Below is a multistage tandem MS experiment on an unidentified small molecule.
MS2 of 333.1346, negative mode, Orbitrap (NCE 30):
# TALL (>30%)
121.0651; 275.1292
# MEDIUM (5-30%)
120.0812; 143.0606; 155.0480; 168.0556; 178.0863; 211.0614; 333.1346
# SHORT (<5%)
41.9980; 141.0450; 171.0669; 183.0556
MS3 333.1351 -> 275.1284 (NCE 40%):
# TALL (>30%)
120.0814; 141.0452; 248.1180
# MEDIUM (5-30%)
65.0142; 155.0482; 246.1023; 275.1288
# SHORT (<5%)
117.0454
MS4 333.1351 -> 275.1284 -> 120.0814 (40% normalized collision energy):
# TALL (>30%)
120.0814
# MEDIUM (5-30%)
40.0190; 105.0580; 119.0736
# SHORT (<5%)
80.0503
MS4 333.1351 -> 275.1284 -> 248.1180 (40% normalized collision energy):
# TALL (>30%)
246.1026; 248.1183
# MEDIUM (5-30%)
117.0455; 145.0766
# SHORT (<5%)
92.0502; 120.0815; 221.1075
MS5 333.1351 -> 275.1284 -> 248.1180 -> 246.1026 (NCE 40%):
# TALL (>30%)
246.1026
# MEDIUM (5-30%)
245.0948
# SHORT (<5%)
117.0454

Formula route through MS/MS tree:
C19H17N4O2- -(C2H2O2)-> C17H15N4- -(C9H5N3)-> C8H10N-
C19H17N4O2- -(C2H2O2)-> C17H15N4- -(CHN)-> C16H14N3- -(H2)-> C16H12N3-
What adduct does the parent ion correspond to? [M-H]-
Give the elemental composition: C19H18N4O2
Structure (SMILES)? Cc1cc(C)cc(OCC(=O)NN=Cc2cnc3ccccc3n2)c1
